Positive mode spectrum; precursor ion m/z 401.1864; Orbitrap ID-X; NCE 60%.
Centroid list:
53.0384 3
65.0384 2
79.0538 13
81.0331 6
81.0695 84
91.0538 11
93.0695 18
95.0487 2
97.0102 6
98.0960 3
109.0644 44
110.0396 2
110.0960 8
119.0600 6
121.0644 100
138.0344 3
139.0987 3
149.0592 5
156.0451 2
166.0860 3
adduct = [M+H]+
formula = C22H25FN2O4
smiles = Cc1cccc(OCC(=O)NC2CCCC(OC(=O)Nc3ccc(F)cc3)C2)c1
